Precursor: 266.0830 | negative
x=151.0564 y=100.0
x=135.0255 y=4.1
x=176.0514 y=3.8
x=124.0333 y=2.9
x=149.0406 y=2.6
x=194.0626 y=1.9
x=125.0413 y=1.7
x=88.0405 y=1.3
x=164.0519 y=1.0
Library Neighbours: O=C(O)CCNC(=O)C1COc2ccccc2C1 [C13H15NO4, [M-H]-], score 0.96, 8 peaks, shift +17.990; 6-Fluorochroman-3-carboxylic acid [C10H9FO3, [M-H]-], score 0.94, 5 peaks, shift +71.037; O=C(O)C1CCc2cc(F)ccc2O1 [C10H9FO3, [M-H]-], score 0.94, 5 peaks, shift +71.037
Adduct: [M-H]-
Neutral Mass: 267.0907
Formula: C13H14FNO4
Fragments: 176.0514 C10H7FNO-; 151.0564 C9H8FO-; 135.0255 C8H4FO-
Smiles: c1(F)ccc2c(c1)CC(C(=O)NCCC(=O)O)CO2
Instrument: Bruker timsTOF Pro 2
Collision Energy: 40 eV
Ccs: 164.1
